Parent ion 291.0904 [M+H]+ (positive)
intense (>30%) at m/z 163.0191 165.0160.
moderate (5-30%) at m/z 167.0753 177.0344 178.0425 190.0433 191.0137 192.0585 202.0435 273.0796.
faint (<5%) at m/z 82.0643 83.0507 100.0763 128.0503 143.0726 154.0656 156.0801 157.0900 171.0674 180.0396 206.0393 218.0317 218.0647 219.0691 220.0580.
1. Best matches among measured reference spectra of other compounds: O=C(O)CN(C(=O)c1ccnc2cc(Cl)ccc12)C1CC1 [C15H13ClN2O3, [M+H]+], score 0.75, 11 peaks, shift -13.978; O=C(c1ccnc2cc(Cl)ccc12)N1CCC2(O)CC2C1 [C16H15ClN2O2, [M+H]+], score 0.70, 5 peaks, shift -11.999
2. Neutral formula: C15H15ClN2O2
3. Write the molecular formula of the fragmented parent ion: C15H16ClN2O2+
4. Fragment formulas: 273.0796 C15H14ClN2O+, 219.0691 C12H12ClN2+, 128.0503 C9H6N+, 82.0643 C5H8N+
5. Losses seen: H2O (water) to 273.0796
6. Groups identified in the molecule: amide; alcohol; benzene ring; pyridine; aryl chloride
7. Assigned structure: CC(O)C1(NC(=O)c2ccnc3cc(Cl)ccc23)CC1
8. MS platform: Bruker timsTOF Pro 2
9. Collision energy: 40 eV
10. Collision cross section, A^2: 169.6
